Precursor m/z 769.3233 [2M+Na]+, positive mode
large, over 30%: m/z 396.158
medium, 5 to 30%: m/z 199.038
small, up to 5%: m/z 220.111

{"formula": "C24H23NO3", "smiles": "O=C(CCc1ccccc1C(=O)O)NC(Cc1ccccc1)c1ccccc1", "instrument": "Bruker timsTOF Pro 2", "collision_energy": "60 eV", "ccs": "273.1"}
